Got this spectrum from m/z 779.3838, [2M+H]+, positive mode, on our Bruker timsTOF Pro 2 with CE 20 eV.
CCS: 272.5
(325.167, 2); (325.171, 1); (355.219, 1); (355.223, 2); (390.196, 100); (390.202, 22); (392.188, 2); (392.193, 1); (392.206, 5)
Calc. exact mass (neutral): 389.1885
Give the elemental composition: C19H27N5O2S
